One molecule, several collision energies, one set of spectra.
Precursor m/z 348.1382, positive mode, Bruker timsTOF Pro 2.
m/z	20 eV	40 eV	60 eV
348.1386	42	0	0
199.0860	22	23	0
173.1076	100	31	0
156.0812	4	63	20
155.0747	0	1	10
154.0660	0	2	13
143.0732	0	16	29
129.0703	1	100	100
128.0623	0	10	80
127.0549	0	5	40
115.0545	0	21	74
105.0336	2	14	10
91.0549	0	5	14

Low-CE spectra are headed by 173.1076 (C11H13N2+); high-CE spectra are headed by 129.0703 (C10H9+).
Adduct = [M+H]+
Formula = C17H21N3O3S
Smiles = N#CC1CN(C(=O)NCC2CCCS2(=O)=O)CC1c1ccccc1
